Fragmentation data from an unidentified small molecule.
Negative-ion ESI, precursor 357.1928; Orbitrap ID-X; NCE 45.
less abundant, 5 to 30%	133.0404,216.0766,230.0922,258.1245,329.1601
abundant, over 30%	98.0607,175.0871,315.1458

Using [M-H]-, the arithmetic 357.1928 + 1.0073 gives 358.2001 Da for M.
Entry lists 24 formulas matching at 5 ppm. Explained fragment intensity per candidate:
C19H26N4O3 -1.2 ppm, 100%
C14H27ClN8O +1.2 ppm, 86%
C13H27N8O2P +1.7 ppm, 80%
C12H26N10OS -3.1 ppm, 94%
C16H27FN4O4 -4.3 ppm, 91%
Preferred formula C19H26N4O3 -- -1.2 ppm, RDBE 9, strongest fragment support.
Annotated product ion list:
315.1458 C16H19N4O3-, loss of C3H6
258.1245 C14H16N3O2-, loss of C5H9NO
230.0922 C12H12N3O2-, loss of C7H13NO
216.0766 C11H10N3O2-, loss of C8H15NO
175.0871 C10H11N2O-, loss of C9H14N2O2
133.0404 C7H5N2O-, loss of C12H20N2O2
98.0607 C5H8NO-, loss of C14H17N3O2
Annotated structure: 1-methyl-4-oxo-N-[2-(2-oxopiperidin-1-yl)propyl]-2,3,4,5-tetrahydro-1H-1,5-benzodiazepine-7-carboxamide (C19H26N4O3), CC(CNC(=O)c1ccc2c(c1)NC(=O)CCN2C)N1CCCCC1=O
